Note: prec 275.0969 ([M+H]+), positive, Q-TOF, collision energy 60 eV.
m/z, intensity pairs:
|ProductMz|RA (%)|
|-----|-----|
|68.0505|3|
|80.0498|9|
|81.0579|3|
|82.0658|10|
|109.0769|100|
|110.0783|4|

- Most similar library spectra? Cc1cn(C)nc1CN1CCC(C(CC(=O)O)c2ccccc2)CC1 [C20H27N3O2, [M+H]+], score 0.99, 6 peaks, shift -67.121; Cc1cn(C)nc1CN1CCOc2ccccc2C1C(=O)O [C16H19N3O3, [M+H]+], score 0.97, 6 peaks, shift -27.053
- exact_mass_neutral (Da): 274.0888
- Formula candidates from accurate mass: C8H17F2N2O4P (+0.8 ppm), C8H9F3N8 (-2.2 ppm), C13H14N4OS (+2.9 ppm), C12H18O5S (+7.8 ppm), C10H20F2O2S2 (+8.6 ppm); 32 CHNOPSFCl formulas within 10 ppm
- Neutral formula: C13H14N4OS
- Functional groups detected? thiophene, pyrazole, pyrimidine
- Resolved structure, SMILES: Cc1cn(C)nc1Cn1cnc2c(C)csc2c1=O
